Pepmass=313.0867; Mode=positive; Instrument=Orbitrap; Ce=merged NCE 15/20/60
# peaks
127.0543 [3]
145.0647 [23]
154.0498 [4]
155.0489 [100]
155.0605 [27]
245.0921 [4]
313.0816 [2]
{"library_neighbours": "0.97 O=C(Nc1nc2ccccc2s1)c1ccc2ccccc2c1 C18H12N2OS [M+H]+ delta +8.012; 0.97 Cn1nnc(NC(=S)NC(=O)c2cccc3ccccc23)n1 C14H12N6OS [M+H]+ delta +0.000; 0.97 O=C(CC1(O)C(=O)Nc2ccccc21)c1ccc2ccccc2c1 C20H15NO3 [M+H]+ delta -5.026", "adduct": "[M+H]+", "neutral_mass": "312.0793", "formula": "C14H12N6OS", "precursor_ion": "C14H13N6OS+", "smiles": "Cn1nnc(NC(=S)NC(=O)c2ccc3ccccc3c2)n1"}
